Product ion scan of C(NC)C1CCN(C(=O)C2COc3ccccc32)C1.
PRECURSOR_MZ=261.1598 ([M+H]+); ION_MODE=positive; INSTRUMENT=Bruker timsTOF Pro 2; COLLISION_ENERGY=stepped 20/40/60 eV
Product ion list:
ABUNDANT (30-100%): m/z 91.055 [C7H7+]	119.050 [C8H7O+]	261.160 [C15H21N2O2+]
LESS ABUNDANT (5-30%): m/z 84.082 [C5H10N+]	115.124 [C6H15N2+]
LOW ABUNDANCE (0-5%): m/z 200.108 [C13H14NO+]	243.150 [C15H19N2O+]
